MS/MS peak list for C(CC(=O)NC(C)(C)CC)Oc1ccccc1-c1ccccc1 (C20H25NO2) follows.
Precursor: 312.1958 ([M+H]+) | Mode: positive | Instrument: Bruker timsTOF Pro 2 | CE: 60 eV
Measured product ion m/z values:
strong (>30%): 152.0626 [C12H8+] 153.0702 [C12H9+] 155.0860 [C12H11+] 165.0703 [C13H9+]
medium (5-30%): 77.0384 [C6H5+] 115.0544 [C9H7+] 127.0546 128.0618 129.0702 141.0701 [C11H9+] 151.0547 [C12H7+] 178.0778 [C14H10+] 181.0663 [C13H9O+]
weak (<5%): 72.0445 [C3H6NO+] 164.0623 [C13H8+] 168.0577 [C12H8O+] 169.0651 [C12H9O+] 183.0809 [C13H11O+] 197.0594
CCS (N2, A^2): 176.4
